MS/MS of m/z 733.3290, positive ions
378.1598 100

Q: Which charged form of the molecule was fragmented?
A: [2M+Na]+
Q: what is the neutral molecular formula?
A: C20H22FN3O2
Q: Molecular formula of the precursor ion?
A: C40H44F2N6NaO4+
Q: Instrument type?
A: Bruker timsTOF Pro 2
Q: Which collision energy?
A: 60 eV
Q: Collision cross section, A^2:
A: 266.8
